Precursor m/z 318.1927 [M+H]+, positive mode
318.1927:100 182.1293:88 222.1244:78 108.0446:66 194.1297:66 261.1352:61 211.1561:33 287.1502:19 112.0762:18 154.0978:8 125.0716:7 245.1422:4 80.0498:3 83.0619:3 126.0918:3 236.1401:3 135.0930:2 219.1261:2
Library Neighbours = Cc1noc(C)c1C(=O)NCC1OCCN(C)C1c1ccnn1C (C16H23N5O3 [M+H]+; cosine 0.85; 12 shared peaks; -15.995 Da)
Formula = C16H23N5O2
Fragments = 261.1352 C13H17N4O2+; 222.1244 C11H16N3O2+; 194.1297 C10H16N3O+; 182.1293 C9H16N3O+; 108.0446 C6H6NO+
Name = N-{[(2S,3S)-4-methyl-3-(1-methyl-1H-pyrazol-5-yl)morpholin-2-yl]methyl}-2-(1H-pyrrol-2-yl)acetamide
Smiles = CN1CCOC(CNC(=O)Cc2ccc[nH]2)C1c1ccnn1C
Instrument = Bruker timsTOF Pro 2
Collision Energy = 20/40/60 eV combined
Ccs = 169.8
